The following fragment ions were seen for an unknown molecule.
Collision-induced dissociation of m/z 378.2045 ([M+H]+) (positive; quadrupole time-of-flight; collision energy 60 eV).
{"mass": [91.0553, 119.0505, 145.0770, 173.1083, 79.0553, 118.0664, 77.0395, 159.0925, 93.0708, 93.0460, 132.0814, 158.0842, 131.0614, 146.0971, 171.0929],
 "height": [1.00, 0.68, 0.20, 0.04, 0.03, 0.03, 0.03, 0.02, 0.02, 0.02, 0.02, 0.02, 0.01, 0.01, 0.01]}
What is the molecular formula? C20H23N7O. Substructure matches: amide, aniline nitrogen, benzene ring, pyrrolidine. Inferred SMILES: Cc1ccccc1C(=O)NCC12CCCC1CN(c1ccc3nnnn3n1)C2.
